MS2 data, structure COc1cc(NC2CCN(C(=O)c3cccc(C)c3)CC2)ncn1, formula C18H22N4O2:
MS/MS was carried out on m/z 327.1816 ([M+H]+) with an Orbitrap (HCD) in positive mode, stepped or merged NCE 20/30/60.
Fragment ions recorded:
327.1812 77 C18H23N4O2+
309.1707 3 C18H21N4O+
202.1225 13 C13H16NO+
126.0659 5 C5H8N3O+
119.0488 100 C8H7O+
109.0644 17
91.0539 12 C7H7+
